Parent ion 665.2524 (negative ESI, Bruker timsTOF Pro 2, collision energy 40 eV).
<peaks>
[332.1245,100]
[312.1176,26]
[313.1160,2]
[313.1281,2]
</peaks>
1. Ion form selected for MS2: [2M-H]-
2. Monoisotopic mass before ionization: 333.1300
3. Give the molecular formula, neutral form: C14H18F3N3O3
4. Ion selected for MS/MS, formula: C28H35F6N6O6-
